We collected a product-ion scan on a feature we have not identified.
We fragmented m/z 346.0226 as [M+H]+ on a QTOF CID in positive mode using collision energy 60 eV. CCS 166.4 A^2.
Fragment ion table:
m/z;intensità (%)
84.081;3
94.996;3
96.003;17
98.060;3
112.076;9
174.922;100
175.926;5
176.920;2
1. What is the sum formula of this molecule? C12H16BrN3O2S
2. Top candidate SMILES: CN1CC(NC(=O)NCc2ccsc2Br)CCC1=O
